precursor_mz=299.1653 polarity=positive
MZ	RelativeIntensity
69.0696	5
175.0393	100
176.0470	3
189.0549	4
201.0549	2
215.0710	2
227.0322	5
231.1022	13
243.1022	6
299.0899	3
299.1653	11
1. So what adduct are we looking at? [M+H]+
2. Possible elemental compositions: C12H22N6OS (+1.5 ppm), C10H24FN4O3P (+3.4 ppm), C19H22O3 (+3.8 ppm), C17H19FN4 (-4.5 ppm); 15 CHNOPSFCl formulas within 5 ppm
3. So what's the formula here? C19H22O3
4. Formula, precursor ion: C19H23O3+
5. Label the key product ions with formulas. 243.1022 C15H15O3+, 231.1022 C14H15O3+, 176.0470 C10H8O3+, 175.0393 C10H7O3+, 69.0696 C5H9+
6. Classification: Prenol lipids / Terpene lactones
7. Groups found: phenol, benzene ring, prenyl
8. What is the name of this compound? Ostruthin
9. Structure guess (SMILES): c1c(O)c(CC=C(C)CCC=C(C)C)cc2ccc(=O)oc12
10. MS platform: Orbitrap ID-X
11. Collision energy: NCE 30
